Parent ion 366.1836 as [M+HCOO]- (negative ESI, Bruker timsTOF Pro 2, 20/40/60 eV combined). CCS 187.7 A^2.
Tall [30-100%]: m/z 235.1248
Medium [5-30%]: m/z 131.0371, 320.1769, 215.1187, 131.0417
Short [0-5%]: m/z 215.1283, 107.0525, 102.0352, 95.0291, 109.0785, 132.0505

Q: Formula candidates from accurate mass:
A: C17H24FN3O2 (+0.4 ppm), C14H25F2N3O3 (-3.1 ppm), C10H21F2N9O (+5.2 ppm), C12H27N5O3S (+6.0 ppm), C17H27N3OS (-6.5 ppm); 15 CHNOPSFCl formulas within 10 ppm
Q: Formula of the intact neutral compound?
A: C17H24FN3O2
Q: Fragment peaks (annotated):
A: 320.1769 C17H23FN3O2-; 235.1248 C13H16FN2O-; 215.1187 C13H15N2O-
Q: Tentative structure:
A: CC(C)NC(=O)N1CCCC(C(=O)NCc2ccccc2F)C1
